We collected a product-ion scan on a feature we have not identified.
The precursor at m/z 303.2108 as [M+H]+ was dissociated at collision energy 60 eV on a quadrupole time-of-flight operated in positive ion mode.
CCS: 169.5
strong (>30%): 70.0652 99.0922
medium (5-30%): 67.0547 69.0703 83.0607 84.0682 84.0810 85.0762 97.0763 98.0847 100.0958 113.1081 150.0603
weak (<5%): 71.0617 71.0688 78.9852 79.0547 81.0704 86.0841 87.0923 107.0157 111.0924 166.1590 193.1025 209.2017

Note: [M+H]+ assumed; M = 303.2108 - 1.0073 = 302.2035 Da.
A 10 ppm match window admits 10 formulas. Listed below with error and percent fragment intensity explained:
C23H26 +0.2 ppm, 12%
C13H24F2N6 +1.6 ppm, 95%
C15H30N2O2S +2.4 ppm, 96%
C15H27FN2O3 +9.8 ppm, 92%
Since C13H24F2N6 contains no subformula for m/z 78.9852, and C15H30N2O2S yields CH3O2S+, the latter is preferred.
On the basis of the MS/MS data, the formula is C15H30N2O2S (+2.4 ppm; 2 rings and double bonds).
Assigned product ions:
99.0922 C5H11N2+, loss of C10H20O2S
97.0763 C5H9N2+, loss of C10H22O2S
84.0682 C4H8N2+, loss of C11H23O2S
70.0652 C4H8N+, loss of C11H23NO2S
69.0703 C5H9+, loss of C10H22N2O2S
The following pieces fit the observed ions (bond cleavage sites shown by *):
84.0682 *N1CCN(*)CC1
Assigned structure CS(=O)(=O)CCN1CCN(CC2CCCCCC2)CC1; molecular formula C15H30N2O2S.
